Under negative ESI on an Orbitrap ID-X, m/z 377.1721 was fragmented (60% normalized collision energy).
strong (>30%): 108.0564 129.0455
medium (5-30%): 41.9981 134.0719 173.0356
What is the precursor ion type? [M-H]-
Possible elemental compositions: C20H22N6O2 (-2.8 ppm), C12H29ClF2N6OS (+3.6 ppm), C14H27ClF4N4O (-4.2 ppm); 41 CHNOPSFCl formulas within 5 ppm
Elemental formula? C20H22N6O2
Which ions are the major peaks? 129.0455 C8H5N2-, 108.0564 C5H6N3-, 41.9981 CNO-
Diagnostic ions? 41.9981 = cyanate
RDB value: 13
Functional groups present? amide; methoxy; pyridine; pyrrolidine; pyrimidine
Elucidated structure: COC1CC(CNC(=O)c2cnc3cnccc3c2)N(c2cc(C)ncn2)C1
